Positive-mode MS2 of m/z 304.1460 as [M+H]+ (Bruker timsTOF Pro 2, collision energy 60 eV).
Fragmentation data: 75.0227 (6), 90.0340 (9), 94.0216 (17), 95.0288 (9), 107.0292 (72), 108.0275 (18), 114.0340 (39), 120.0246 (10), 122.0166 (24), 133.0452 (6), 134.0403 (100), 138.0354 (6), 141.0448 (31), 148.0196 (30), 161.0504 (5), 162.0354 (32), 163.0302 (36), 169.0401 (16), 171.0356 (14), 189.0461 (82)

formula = C16H18FN3O2
smiles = O=C(NCCC1CCOC1)c1c(F)cccc1-n1cccn1
name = 2-fluoro-N-[2-(oxolan-3-yl)ethyl]-6-(1H-pyrazol-1-yl)benzamide
